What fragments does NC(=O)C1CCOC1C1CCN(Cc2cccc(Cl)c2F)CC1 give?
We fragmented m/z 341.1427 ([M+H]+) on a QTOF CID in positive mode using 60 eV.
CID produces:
107.0297	11
108.0375	5
116.9905	4
143.0063	100
Ion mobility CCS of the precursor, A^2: 174.4
